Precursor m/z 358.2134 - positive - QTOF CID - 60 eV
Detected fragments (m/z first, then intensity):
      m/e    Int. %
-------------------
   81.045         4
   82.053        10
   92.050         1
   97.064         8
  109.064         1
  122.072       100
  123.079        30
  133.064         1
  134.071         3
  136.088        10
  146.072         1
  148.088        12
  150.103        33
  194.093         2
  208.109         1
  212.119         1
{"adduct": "[M+H]+", "formula": "C20H27N3O3", "smiles": "C1Cc2nnc(COc3cc(C)ccc3C(C)C)n2CCC1C(=O)OC"}
